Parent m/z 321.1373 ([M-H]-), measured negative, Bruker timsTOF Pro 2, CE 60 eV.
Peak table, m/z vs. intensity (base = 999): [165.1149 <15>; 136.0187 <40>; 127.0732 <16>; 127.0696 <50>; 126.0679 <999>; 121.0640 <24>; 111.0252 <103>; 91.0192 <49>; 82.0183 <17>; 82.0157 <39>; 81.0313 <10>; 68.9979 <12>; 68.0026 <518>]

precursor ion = C15H18FN4O3-
fragments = 111.0252 C6H4FO-, 91.0192 C6H3O-, 68.0026 C2N2O-
formula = C15H19FN4O3
groups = amide, phenol, tertiary amine, benzene ring, aryl fluoride
smiles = CN(C)Cc1nc(C(C)(C)NC(=O)c2ccc(F)cc2O)no1
name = N-(2-{5-[(dimethylamino)methyl]-1,2,4-oxadiazol-3-yl}propan-2-yl)-4-fluoro-2-hydroxybenzamide
